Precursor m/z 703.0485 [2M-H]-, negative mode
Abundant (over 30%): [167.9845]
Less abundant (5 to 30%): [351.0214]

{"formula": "C11H11F3N4O2S2", "groups": "alcohol; urea; thiophene; trifluoromethyl", "smiles": "O=C(Nc1nnc(C(F)(F)F)s1)NC(CCO)c1cccs1", "instrument": "Bruker timsTOF Pro 2", "collision_energy": "40 eV", "ccs": "245.9"}
